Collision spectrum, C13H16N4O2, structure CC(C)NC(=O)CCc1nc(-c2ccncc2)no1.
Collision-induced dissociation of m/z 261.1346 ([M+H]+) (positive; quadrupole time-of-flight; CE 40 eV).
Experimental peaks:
[261.135,4] C13H17N4O2+, [174.067,16] C9H8N3O+, [121.040,100], [120.056,2] C6H6N3+, [105.045,26], [79.042,3] C5H5N+
